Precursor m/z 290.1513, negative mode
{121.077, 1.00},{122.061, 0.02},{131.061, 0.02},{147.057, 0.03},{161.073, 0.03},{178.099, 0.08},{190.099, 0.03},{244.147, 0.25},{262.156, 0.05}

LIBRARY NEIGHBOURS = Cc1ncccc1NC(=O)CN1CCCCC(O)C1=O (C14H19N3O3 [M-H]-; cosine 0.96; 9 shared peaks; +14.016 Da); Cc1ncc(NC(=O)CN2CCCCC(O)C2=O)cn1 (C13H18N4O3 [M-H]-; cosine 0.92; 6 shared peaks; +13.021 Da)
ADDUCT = [M-H]-
NEUTRAL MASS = 291.1583
CANDIDATE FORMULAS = C15H21N3O3 (+1.0 ppm), C13H26NO4P (-4.7 ppm), C13H18FN7 (-7.5 ppm), C13H20F3N3O (+9.4 ppm); 14 CHNOPSFCl formulas within 10 ppm
FORMULA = C15H21N3O3
PRECURSOR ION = C15H20N3O3-
FRAGMENTS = 262.156 C14H20N3O2-, 244.147 C14H18N3O-, 178.099 C9H12N3O-, 121.077 C7H9N2-
RDBE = 7
GROUPS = amide, lactam, alcohol, pyridine
SMILES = Cc1ccc(NC(=O)CN2CCCCC(O)C2=O)c(C)n1
INSTRUMENT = Bruker timsTOF Pro 2
COLLISION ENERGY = 40 eV
CCS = 173.8
